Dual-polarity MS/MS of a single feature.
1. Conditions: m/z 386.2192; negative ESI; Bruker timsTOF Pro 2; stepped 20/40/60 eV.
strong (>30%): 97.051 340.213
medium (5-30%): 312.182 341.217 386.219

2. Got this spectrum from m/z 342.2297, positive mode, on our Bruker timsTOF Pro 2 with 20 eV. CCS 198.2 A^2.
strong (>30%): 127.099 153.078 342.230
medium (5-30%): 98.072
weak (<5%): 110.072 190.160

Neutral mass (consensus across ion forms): 341.2210 from 386.2192 as [M+HCOO]-, 341.2224 from 342.2297 as [M+H]+
Molecular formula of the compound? C19H27N5O. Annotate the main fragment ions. from the [M+HCOO]- precursor, 340.213 C19H26N5O-; 312.182 C17H22N5O-; 97.051 C3H5N4-. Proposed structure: c1cccc(C2CCC(CNC(=O)NCc3nncn3CC)CC2)c1.
